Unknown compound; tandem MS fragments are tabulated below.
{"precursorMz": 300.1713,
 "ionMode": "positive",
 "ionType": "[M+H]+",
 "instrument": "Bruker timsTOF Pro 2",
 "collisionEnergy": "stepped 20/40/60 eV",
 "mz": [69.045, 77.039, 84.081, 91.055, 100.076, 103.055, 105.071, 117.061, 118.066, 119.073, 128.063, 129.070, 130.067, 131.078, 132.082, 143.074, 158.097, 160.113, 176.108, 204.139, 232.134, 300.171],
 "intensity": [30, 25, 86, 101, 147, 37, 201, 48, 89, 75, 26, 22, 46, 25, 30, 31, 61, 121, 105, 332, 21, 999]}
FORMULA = C17H21N3O2
SMILES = C1(C)CN(C(=O)C(C)n2ccnc2)CC(c2ccccc2)O1
